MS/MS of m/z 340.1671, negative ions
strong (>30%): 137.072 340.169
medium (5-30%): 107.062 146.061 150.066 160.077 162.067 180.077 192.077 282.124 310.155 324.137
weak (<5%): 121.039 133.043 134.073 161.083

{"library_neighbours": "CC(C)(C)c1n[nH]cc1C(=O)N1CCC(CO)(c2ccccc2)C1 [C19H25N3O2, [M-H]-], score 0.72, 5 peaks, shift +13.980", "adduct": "[M-H]-", "neutral_mass": "341.1739", "formula": "C19H23N3O3", "groups": "amide, methoxy, benzene ring, pyrazole", "smiles": "COc1ccc2c(c1)CCN(C(=O)c1c[nH]nc1C1CCOC1)CC2", "name": "7-methoxy-3-[3-(oxolan-3-yl)-1H-pyrazole-4-carbonyl]-2,3,4,5-tetrahydro-1H-3-benzazepine", "instrument": "Bruker timsTOF Pro 2", "collision_energy": "40 eV", "ccs": "190.0"}
